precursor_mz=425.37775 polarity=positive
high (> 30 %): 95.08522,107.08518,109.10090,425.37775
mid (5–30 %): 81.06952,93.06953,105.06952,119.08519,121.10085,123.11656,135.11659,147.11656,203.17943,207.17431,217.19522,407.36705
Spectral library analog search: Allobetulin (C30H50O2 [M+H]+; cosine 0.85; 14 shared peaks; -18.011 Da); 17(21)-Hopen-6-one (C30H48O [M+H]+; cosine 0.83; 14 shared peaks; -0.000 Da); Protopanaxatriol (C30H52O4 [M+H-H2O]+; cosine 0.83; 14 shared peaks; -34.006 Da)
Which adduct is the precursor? [M+H-2H2O]+
Neutral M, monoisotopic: 460.3916
Formula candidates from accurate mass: C30H52O3 (-0.1 ppm), C28H54F2S (+0.4 ppm), C25H53ClN4O (+1.8 ppm); 7 CHNOPSFCl formulas within 5 ppm
Proposed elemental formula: C30H52O3
Annotated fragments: 123.11656 C9H15+; 109.10090 C8H13+; 107.08518 C8H11+; 95.08522 C7H11+; 81.06952 C6H9+
Compound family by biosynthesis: Terpenoids / Triterpenoids / Dammarane and Protostane triterpenoids
Propose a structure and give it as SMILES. CC(C)=CCCC(C)(O)C1CCC2(C)C1C(O)CC1C3(C)CCC(O)C(C)(C)C3CCC12C
Name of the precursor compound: Protopanaxadiol
Family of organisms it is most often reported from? Betulaceae
MS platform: Orbitrap ID-X
CE: merged NCE 20/30/60
